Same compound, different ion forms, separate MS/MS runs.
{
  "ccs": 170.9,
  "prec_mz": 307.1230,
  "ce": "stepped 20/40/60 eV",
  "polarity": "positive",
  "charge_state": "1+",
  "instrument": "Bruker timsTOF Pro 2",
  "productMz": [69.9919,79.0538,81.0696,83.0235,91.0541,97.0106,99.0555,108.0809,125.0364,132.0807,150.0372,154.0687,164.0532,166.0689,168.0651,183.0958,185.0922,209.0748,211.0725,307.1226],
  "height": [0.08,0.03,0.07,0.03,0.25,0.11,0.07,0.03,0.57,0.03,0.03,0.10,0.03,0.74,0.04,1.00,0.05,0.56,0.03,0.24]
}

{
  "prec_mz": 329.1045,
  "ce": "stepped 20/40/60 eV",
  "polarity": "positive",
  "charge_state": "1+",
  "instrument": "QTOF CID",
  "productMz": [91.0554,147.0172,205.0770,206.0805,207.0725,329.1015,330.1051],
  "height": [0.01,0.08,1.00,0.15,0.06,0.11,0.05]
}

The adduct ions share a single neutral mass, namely 306.1157 from 307.1230 as [M+H]+; 306.1153 from 329.1045 as [M+Na]+.
formula	C14H18N4O2S
fragments	from the [M+H]+ precursor, 209.0748 C10H13N2OS+; 183.0958 C9H15N2S+; 166.0689 C9H12NS+; 154.0687 C8H12NS+; 97.0106 C5H5S+
smiles	Cc1cc(NC(=O)NCC2CCCc3sc(C)nc32)no1
